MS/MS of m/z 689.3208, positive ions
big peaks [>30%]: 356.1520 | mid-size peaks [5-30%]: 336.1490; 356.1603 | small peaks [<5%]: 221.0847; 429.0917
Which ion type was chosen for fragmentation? [2M+Na]+. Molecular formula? C18H21F2N3O. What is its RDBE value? 9. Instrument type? Bruker timsTOF Pro 2. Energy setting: 20/40/60 eV combined. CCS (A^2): 244.5.
